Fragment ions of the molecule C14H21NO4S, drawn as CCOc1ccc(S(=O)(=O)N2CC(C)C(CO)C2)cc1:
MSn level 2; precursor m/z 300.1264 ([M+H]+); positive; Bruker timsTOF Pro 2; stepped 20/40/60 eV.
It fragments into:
+++ (30-100%):
77.0386, 121.0652, 185.0273, 300.1269
++ (5-30%):
91.0546, 98.0968, 109.0288, 114.0918
Ion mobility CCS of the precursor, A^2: 167.1
